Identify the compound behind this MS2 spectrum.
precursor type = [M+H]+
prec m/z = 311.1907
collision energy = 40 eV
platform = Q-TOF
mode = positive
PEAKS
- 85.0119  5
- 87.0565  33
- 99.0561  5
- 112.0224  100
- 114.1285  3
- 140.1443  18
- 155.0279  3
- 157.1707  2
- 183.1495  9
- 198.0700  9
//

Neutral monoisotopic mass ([M+H]+): 311.1907 - 1.0073 = 310.1834 Da
Entry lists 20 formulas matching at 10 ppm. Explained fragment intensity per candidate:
C15H26N4OS +2.2 ppm, 98%
C13H28FN2O3P +4.1 ppm, 44%
C12H24F2N4O3 +5.7 ppm, 44%
C17H27ClN2O +7.2 ppm, 42%
C8H23FN10S +7.2 ppm, 65%
C15H26N4OS accounts for m/z 87.0565 as C3H7N2O+, something the runner-up C8H23FN10S cannot do.
Consensus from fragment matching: C15H26N4OS (+2.2 ppm error, RDBE 5).
So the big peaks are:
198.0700 C8H12N3OS+, loss of C7H15N
183.1495 C10H19N2O+, loss of C5H8N2S
140.1443 C9H18N+, loss of C6H9N3OS
112.0224 C5H6NS+, loss of C10H21N3O
87.0565 C3H7N2O+, loss of C12H20N2S
Parts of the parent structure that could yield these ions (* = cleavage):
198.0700 *CCNC(=O)NCc1scnc1C
183.1495 *C(=O)NCCN1CCCCC1CC
140.1443 *CCN1CCCCC1CC
112.0224 *Cc1scnc1C
All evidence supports C15H26N4OS with the connectivity CCC1CCCCN1CCNC(=O)NCc1scnc1C.
